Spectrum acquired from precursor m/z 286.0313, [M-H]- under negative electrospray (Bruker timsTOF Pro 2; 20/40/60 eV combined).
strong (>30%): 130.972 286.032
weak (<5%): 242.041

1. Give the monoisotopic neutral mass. 287.0383
2. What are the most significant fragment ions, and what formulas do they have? 242.041 C11H13ClNOS-; 130.972 C5H4ClS-
3. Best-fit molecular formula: C12H14ClNO3S
4. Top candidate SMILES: Cc1csc(C(=O)N2CC(C)C(C(=O)O)C2)c1Cl
